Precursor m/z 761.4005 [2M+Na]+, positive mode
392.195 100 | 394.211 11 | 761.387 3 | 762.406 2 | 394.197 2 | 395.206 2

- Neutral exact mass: 369.2052
- Which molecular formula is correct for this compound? C21H27N3O3
- Formula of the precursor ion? C42H54N6NaO6+
- Annotate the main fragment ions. 392.195 C21H27N3NaO3+
- Instrument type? Bruker timsTOF Pro 2
- CE: 20 eV
- CCS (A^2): 277.0
